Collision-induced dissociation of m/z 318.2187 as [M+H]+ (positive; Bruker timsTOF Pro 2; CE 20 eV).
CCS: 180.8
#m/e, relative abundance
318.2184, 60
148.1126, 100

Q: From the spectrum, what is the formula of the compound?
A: C18H27N3O2
Q: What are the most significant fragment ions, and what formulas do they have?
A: 148.1126 C10H14N+
Q: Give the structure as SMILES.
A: CC(=O)N1CCC(NC(=O)CN(C)c2cc(C)ccc2C)CC1
Q: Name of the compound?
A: N-(1-acetylpiperidin-4-yl)-2-[(2,5-dimethylphenyl)(methyl)amino]acetamide
